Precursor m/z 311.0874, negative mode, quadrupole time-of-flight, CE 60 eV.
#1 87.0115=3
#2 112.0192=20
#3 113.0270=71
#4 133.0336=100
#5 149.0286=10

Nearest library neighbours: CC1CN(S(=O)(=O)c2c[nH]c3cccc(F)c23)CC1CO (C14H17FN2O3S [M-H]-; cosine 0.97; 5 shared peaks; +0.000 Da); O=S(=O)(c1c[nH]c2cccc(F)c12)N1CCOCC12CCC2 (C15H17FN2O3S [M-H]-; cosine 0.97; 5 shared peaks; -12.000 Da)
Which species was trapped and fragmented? [M-H]-
Uncharged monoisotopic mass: 312.0944
Molecular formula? C14H17FN2O3S
State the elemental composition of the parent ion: C14H16FN2O3S-
Fragment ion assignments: 149.0286 C5H9O3S-, 133.0336 C5H9O2S-, 112.0192 C8H2N-
Substructures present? sulfonamide, benzene ring, indole, aryl fluoride
Q: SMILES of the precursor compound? CC1COCCN(S(=O)(=O)c2c[nH]c3cccc(F)c23)C1
